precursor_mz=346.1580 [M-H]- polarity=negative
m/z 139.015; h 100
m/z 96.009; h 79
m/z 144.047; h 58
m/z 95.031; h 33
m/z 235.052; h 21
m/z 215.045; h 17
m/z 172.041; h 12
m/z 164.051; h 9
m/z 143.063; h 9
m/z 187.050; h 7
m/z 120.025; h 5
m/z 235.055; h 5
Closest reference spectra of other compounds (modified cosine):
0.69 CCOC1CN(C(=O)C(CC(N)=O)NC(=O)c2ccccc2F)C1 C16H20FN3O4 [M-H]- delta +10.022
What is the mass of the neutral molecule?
347.1645
Composition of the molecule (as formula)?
C18H22FN3O3
Note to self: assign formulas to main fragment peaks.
215.045 C11H7N2O3-; 187.050 C10H7N2O2-; 139.015 C5H3N2O3-; 120.025 C7H3FN-; 96.009 C4H2NO2-; 95.031 C6H4F-
Which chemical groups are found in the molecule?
amide; benzene ring; piperidine; aryl fluoride
Proposed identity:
4-{5-azaspiro[2.5]octan-5-yl}-3-[(2-fluorophenyl)formamido]-4-oxobutanamide
Elucidated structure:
c1(F)ccccc1C(=O)NC(CC(N)=O)C(=O)N1CCCC2(CC2)C1
Instrument:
Bruker timsTOF Pro 2
CE:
40 eV
Collision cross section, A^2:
183.0
